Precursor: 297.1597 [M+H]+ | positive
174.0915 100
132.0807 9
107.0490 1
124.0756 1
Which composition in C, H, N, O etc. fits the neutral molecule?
C18H20N2O2
Neutral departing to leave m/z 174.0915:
C7H9NO
Which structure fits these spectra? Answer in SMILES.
CC(=O)N1CCC(NCc2cccc(O)c2)c2ccccc21
Which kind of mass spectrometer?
Orbitrap ID-X
CE:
NCE 20%
